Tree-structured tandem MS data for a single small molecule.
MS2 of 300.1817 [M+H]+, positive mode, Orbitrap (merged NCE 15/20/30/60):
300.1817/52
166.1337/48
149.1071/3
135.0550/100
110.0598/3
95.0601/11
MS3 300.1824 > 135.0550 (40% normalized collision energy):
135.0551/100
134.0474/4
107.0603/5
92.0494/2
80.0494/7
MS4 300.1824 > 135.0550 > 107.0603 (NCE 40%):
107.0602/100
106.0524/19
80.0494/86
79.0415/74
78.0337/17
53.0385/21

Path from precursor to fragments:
C16H22N5O+ -(C9H15N3)-> C7H7N2O+ -(CO)-> C6H7N2+
1. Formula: C16H21N5O
2. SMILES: Cc1cc(NC(=O)N2CCC(Cc3cnn(C)c3)C2)ccn1
